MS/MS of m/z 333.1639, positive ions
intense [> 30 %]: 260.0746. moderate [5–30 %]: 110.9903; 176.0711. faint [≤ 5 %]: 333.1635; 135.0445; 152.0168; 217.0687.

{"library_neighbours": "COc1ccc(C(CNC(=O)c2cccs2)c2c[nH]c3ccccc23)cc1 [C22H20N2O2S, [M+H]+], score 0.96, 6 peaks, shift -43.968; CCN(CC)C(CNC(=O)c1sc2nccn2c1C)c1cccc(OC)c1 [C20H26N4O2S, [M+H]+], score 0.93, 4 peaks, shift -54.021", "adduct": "[M+H]+", "formula": "C18H24N2O2S", "neutral_losses": "C4H11N (diethylamine) to 260.0746", "smiles": "C(C)N(CC)C(CNC(=O)c1cccs1)c1cccc(OC)c1", "instrument": "Bruker timsTOF Pro 2", "collision_energy": "20 eV", "ccs": "177.1"}
